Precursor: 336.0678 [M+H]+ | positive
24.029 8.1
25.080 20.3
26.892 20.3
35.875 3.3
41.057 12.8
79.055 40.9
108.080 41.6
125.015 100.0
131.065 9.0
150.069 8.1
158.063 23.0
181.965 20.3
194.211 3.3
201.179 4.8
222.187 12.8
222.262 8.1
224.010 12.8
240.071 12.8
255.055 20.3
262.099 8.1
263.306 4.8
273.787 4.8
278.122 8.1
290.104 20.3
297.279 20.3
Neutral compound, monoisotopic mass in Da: 335.0594
What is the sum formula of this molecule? C13H18ClNO5S
Precursor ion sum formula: C13H19ClNO5S+
Enter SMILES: COC(=O)C(CO)NS(=O)(=O)c1cc(C(C)C)ccc1Cl
Identify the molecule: methyl (2S)-2-[2-chloro-5-(propan-2-yl)benzenesulfonamido]-3-hydroxypropanoate
MS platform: Bruker timsTOF Pro 2
CE: 40 eV
CCS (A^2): 183.1
